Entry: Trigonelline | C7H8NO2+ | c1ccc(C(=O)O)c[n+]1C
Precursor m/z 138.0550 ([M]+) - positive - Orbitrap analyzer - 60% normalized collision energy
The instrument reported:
53.039;302
65.039;477
92.050;427
93.058;248
94.065;1000
96.045;388
110.060;742
138.056;239
